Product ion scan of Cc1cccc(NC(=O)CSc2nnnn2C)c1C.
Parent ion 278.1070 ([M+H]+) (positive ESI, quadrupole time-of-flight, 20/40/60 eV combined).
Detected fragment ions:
# dominant (30-100%)
108.081 [C7H10N+] 152.053 [C8H10NS+]
# intermediate (5-30%)
77.038 [C6H5+] 91.054 [C7H7+] 93.057 106.065 [C7H8N+] 107.073 [C7H9N+] 118.065 [C8H8N+] 120.081 [C8H10N+] 121.088 [C8H11N+] 132.081 [C9H10N+] 134.097 [C9H12N+] 136.022 157.018 [C4H5N4OS+] 160.076 [C10H10NO+] 194.063 [C10H12NOS+]
CCS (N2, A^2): 162.0
